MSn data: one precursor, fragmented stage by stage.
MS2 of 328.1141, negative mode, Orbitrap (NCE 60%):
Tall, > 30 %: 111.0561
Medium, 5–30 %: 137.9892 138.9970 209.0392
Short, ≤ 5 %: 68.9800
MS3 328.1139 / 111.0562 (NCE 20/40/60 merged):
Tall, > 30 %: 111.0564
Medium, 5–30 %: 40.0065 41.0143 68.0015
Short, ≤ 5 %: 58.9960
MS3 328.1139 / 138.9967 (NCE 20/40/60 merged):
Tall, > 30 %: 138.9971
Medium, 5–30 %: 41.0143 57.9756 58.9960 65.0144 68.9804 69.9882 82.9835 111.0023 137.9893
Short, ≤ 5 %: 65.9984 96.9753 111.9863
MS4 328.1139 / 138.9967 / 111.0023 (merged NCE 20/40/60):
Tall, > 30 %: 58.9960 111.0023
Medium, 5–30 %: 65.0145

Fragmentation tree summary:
C14H19FN3O3S-, minus C9H16FNO2 gives C5H3N2OS-, minus CO gives C4H3N2S-
adduct	[M-H]-
formula	C14H20FN3O3S
smiles	CC(C)C(=O)Nc1nc(CC(=O)N2CC(F)CC2CO)cs1
